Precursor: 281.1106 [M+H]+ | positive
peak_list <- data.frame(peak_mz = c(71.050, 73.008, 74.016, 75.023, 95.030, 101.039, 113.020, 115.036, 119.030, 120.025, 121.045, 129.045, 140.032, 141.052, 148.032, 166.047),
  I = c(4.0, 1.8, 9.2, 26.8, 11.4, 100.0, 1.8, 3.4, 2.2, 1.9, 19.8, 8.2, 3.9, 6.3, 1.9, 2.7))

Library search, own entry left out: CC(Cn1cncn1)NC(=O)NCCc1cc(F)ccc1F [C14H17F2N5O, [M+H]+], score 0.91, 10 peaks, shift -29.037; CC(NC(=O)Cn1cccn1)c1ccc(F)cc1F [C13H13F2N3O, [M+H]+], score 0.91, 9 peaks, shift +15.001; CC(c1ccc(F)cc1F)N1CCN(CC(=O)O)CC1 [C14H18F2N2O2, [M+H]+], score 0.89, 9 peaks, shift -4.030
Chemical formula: C14H14F2N2O2
Ion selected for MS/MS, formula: C14H15F2N2O2+
Substructure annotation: benzene ring, aryl fluoride
Can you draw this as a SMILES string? c1(C2CCCO2)nc(C(C)c2c(F)cccc2F)no1
MS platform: Bruker timsTOF Pro 2
CE: 60 eV
Collision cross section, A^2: 158.4
